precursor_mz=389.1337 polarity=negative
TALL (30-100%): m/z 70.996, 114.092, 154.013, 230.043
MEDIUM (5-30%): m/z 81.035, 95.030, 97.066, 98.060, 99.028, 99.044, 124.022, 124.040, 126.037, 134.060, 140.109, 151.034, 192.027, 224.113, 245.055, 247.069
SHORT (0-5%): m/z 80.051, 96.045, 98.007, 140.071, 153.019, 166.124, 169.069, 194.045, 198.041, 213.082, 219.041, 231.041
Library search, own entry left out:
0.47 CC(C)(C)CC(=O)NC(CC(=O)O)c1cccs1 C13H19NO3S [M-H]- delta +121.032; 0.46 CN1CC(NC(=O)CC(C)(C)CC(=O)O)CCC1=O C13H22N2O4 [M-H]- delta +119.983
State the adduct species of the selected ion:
[M-H]-
Formula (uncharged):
C20H23FN2O3S
Molecular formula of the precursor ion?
C20H22FN2O3S-
Which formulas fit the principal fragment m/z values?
230.043 C13H9FNS-, 124.022 C6H6NS-, 114.092 C6H12NO-, 97.066 C6H9O-, 95.030 C6H4F-
Total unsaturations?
10
Annotated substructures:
carboxylic acid, amide, benzene ring, thiazole, aryl fluoride
SMILES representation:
CC(C)(CC(=O)O)CC(=O)NC1CCCc2nc(-c3ccc(F)cc3)sc21
Instrument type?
Bruker timsTOF Pro 2
CE:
60 eV
Collision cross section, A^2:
197.9
